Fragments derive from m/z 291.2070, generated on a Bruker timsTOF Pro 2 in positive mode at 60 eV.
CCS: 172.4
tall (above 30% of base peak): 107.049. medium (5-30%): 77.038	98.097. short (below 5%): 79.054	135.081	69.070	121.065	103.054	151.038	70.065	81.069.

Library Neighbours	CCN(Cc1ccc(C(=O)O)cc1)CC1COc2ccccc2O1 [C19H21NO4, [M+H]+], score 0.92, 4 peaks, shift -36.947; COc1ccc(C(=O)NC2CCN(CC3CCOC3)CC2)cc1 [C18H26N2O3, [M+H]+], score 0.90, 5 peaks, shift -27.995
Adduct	[M+H]+
Formula	C17H26N2O2
Diagnostic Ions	107.049 = hydroxybenzyl, 77.038 = phenyl
Smiles	CCOc1ccc(CCC(=O)N2CCC(N)CC2C)cc1
